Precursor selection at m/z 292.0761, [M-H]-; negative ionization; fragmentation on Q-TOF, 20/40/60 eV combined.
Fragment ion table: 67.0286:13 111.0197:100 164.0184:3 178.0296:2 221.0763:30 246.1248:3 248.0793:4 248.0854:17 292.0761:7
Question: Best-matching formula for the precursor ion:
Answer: C13H14N3O3S-
Question: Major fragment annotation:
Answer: 248.0854 C12H14N3OS-, 111.0197 C4H3N2O2-, 67.0286 C3H3N2-
Question: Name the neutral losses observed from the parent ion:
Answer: CO2 (carbon dioxide) to 248.0854
Question: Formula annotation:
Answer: C13H15N3O3S
Question: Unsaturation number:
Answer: 8
Question: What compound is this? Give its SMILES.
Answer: c1csc(C(=O)NCCn2cnc(C(=O)O)c2)c1CC
Question: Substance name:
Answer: 1-{2-[(3-ethylthiophen-2-yl)formamido]ethyl}-1H-imidazole-4-carboxylic acid
